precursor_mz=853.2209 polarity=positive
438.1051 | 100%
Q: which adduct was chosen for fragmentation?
[2M+Na]+
Molecular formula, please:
C18H17F4N3O4
Ion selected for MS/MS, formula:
C36H34F8N6NaO8+
MS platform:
Bruker timsTOF Pro 2
Which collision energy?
60 eV
CCS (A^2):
263.5
